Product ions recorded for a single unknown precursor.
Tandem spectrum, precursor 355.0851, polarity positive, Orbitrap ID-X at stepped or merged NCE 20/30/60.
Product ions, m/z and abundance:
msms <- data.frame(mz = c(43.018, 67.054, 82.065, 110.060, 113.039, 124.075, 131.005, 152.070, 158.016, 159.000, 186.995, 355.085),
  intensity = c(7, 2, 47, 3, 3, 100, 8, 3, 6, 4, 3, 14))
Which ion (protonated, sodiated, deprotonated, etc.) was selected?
[M+H]+
Which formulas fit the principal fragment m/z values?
158.016 C7H6ClFN+, 131.005 C6H5ClF+, 124.075 C7H10NO+, 82.065 C5H8N+, 43.018 C2H3O+
Which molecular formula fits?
C16H16ClFN2O4
Suggested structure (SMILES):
Cc1noc(C)c1C(C)C(=O)NC(C(=O)O)c1ccc(Cl)c(F)c1
